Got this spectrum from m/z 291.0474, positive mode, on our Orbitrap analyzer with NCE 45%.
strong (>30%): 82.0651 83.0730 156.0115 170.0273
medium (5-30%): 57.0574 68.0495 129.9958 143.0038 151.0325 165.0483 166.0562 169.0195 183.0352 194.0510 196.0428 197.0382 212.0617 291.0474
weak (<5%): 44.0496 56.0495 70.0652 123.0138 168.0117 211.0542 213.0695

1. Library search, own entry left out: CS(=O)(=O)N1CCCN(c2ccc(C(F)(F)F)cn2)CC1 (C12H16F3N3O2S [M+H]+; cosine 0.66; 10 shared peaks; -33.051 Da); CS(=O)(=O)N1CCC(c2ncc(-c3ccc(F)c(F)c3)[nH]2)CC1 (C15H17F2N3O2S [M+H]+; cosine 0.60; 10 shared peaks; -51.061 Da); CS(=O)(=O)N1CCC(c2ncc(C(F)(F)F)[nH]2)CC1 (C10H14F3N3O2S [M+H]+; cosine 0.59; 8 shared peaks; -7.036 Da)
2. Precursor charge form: [M+H]+
3. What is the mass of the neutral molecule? 290.0395
4. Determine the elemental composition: C10H14N2O4S2
5. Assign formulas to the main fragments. 170.0273 C7H8NO2S+; 169.0195 C7H7NO2S+; 166.0562 C8H10N2S+; 156.0115 C6H6NO2S+; 129.9958 C4H4NO2S+; 83.0730 C5H9N+; 82.0651 C5H8N+; 57.0574 C3H7N+
6. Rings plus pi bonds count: 5
7. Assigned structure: CS(=O)(=O)N1CCC(c2ncc(C(=O)O)s2)CC1
